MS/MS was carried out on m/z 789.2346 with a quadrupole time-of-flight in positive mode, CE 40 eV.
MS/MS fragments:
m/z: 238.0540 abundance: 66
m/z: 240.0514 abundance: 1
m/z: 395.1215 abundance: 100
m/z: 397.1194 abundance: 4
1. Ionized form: [2M+H]+
2. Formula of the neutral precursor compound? C17H22N4O3S2
3. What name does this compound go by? N-(5-tert-butyl-1,3,4-thiadiazol-2-yl)-4-(1,1-dioxo-1lambda6,2-thiazolidin-2-yl)-2-methylbenzamide
4. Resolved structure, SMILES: Cc1cc(N2CCCS2(=O)=O)ccc1C(=O)Nc1nnc(C(C)(C)C)s1
